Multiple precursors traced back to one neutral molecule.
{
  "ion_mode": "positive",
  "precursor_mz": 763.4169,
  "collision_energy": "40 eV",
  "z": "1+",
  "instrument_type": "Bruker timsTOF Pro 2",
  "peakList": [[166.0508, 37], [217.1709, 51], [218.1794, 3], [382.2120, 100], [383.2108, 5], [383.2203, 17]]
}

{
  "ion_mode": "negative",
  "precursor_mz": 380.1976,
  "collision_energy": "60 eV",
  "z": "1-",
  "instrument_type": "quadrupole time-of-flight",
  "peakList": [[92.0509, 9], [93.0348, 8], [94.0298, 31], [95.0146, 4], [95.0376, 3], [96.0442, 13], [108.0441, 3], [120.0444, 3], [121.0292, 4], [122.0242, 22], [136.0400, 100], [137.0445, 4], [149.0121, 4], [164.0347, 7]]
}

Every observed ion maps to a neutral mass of 381.2048 from 763.4169 as [2M+H]+, 381.2049 from 380.1976 as [M-H]-.
{"formula": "C22H27N3O3", "fragments": "from the [2M+H]+ precursor, 382.2120 C22H28N3O3+, 217.1709 C14H21N2+, 166.0508 C8H8NO3+", "smiles": "Cc1cc(O)cc(=O)n1CC(=O)N1CCC2(CCN(Cc3ccccc3)C2)C1"}
